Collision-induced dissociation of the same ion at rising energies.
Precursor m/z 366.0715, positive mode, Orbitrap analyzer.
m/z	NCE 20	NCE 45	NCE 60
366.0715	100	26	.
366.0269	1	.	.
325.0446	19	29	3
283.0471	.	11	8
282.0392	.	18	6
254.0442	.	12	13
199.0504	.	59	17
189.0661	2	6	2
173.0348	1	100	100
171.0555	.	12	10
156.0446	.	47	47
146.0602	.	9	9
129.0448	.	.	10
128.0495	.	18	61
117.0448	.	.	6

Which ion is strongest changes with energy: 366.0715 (C19H13FN3O2S+) at the low end, 173.0348 (C9H5N2O2+) at the high end.
How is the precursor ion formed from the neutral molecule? [M+H]+. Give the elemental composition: C19H12FN3O2S. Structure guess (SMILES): CC1=NN=C(c2cc3c(F)cccc3s2)c2cc3oc(=O)[nH]c3cc2C1. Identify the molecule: Afizagabar.
